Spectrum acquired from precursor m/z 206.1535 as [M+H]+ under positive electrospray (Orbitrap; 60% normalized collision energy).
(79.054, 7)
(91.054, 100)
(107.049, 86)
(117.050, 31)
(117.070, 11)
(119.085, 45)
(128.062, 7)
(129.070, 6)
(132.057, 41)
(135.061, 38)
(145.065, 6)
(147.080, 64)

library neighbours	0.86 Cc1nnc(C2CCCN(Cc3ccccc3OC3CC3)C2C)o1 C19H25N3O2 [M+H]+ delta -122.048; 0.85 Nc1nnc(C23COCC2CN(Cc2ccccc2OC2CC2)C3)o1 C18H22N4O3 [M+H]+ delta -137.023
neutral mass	205.1467
formula	C13H19NO
fragments	147.080 C10H11O+; 132.057 C9H8O+; 119.085 C9H11+; 107.049 C7H7O+; 91.054 C7H7+
smiles	CCCNC1CCc2c(O)cccc2C1
